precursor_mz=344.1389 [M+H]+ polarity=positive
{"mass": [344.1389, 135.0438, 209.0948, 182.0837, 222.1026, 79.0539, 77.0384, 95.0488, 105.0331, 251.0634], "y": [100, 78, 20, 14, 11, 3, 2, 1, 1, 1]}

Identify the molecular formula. C21H17N3O2. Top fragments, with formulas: 222.1026 C14H12N3+; 209.0948 C13H11N3+; 135.0438 C8H7O2+. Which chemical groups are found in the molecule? aniline nitrogen, benzene ring, imidazole. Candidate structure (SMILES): c1cc(NCc2ccc3c(c2)OCO3)cc(-c2nc3ccccc3[nH]2)c1. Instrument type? Orbitrap ID-X. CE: stepped or merged NCE 20/45/60.
